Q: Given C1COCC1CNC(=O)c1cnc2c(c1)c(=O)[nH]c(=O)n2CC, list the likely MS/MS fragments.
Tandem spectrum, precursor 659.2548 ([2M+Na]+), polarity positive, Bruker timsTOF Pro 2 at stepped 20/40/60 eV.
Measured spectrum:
147.067 ... 2.8; 190.024 ... 2.0 [C8H4N3O3+]; 218.057 ... 17.5; 341.122 ... 100.0 [C15H18N4NaO4+]
